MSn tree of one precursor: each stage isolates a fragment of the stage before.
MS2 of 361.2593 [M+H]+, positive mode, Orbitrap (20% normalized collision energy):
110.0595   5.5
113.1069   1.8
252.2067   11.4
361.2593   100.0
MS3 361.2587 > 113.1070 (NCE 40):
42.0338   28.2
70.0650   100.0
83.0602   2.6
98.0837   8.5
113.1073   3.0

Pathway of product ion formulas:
C20H33N4O2+ -(C14H20N2O2)-> C6H13N2+
Question: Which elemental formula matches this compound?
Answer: C20H32N4O2
Question: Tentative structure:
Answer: Cc1noc(C)c1CN1CCC(OCC#CCN2CCN(C)CC2)CC1
